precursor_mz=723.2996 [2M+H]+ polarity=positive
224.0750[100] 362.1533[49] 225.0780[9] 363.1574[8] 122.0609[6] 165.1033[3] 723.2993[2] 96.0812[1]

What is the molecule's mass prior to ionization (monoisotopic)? 361.1460. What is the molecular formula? C18H23N3O3S. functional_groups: amide; aniline nitrogen; sulfonamide; benzene ring. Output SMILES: C(C)(NC(=O)c1[nH]c(C)cc1C)c1ccc(N2CCCS2(=O)=O)cc1. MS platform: Bruker timsTOF Pro 2. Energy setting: 20/40/60 eV combined. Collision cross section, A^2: 249.6.
